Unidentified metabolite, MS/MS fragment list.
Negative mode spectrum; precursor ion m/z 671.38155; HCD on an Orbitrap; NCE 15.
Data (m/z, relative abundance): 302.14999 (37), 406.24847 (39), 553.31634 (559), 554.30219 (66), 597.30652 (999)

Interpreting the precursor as [M-H]- gives M = 671.38155 + 1.0073, i.e. 672.3888 Da.
My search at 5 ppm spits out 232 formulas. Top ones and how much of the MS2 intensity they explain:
C35H48F4N8O +0.2 ppm, 96%
C39H52N4O6 +0.2 ppm, 100%
C27H59Cl2N10O3P +0.3 ppm, 98%
C45H50F2N2O -0.4 ppm, 96%
C32H62Cl2N2O8 +0.7 ppm, 98%
Looks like C39H52N4O6 is the answer: fragments fit, +0.2 ppm, RDBE 16.
Can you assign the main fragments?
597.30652 C35H41N4O5-, loss of C4H10O
554.30219 C34H40N3O4-, loss of C5H11NO2
553.31634 C34H41N4O3-, loss of C5H10O3
406.24847 C25H32N3O2-, loss of C14H19NO4
302.14999 C16H20N3O3-, loss of C23H31NO3
Structural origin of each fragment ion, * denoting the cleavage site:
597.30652 *C(=O)NC(Cc1ccccc1)C(O)CC(Cc1ccccc1)C(=O)NC(CC(C)C)C(=O)NC(Cc1ccccc1)C(N)=O
554.30219 *C(Cc1ccccc1)C(O)CC(Cc1ccccc1)C(=O)NC(CC(C)C)C(=O)NC(Cc1ccccc1)C(N)=O
553.31634 *NC(Cc1ccccc1)C(*)CC(Cc1ccccc1)C(=O)NC(CC(C)C)C(=O)NC(Cc1ccccc1)C(N)=O
302.14999 *C(=O)NC(CC(C)C)C(=O)NC(Cc1ccccc1)C(N)=O
The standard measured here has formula C39H52N4O6 and structure C(=O)(NC(Cc1ccccc1)C(N)=O)C(CC(C)C)NC(=O)C(Cc1ccccc1)CC(O)C(Cc1ccccc1)NC(=O)OC(C)(C)C.
